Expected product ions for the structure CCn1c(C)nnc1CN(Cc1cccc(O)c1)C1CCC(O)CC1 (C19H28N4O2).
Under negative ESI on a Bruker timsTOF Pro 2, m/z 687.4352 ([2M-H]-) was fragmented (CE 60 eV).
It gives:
strong (>30%): 343.215 315.183
medium (5-30%): 220.135
weak (<5%): 218.119
Collision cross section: 261.0
